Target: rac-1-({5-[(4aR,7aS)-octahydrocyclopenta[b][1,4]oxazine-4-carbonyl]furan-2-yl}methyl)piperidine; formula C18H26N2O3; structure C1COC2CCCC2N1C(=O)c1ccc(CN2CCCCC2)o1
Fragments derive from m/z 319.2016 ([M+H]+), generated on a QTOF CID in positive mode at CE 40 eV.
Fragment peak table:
81.0337 100 C5H5O+
122.0607 4 C7H8NO+
124.0763 5 C7H10NO+
150.0553 4 C8H8NO2+
191.0707 3 C11H11O3+
206.1185 15 C12H16NO2+
234.1128 9 C13H16NO3+
